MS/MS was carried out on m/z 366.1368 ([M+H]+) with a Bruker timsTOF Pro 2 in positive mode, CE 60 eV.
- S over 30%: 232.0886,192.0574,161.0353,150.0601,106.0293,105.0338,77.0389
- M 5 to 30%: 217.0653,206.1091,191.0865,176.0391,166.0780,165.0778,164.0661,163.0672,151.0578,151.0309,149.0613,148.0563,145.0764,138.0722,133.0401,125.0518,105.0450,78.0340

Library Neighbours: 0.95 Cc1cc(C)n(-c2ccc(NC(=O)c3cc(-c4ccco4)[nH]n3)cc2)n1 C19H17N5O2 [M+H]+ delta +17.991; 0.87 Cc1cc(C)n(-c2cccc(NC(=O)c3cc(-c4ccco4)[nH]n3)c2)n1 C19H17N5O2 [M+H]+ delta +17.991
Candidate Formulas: C19H16FN5O2 (+2.0 ppm), C14H19N7O3S (+6.9 ppm), C17H26Cl2FNO2 (-8.0 ppm), C12H21FN5O5P (+8.5 ppm); 89 CHNOPSFCl formulas within 10 ppm
Formula: C19H16FN5O2
Fragments: 232.0886 C12H11FN3O+; 161.0353 C8H5N2O2+; 77.0389 C6H5+
Smiles: Cc1cc(C)n(-c2ccc(NC(=O)c3cc(-c4ccco4)[nH]n3)cc2F)n1
Name: N-[4-(3,5-dimethyl-1H-pyrazol-1-yl)-3-fluorophenyl]-5-(furan-2-yl)-1H-pyrazole-3-carboxamide
